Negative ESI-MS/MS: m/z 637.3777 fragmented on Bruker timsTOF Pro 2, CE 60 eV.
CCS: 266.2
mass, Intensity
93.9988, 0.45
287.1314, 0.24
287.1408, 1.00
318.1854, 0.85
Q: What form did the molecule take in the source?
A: [2M-H]-
Q: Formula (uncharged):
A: C14H29N3O3S
Q: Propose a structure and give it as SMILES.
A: CCC(C)(C)C1CCC(NC(=O)CNS(=O)(=O)NC)CC1
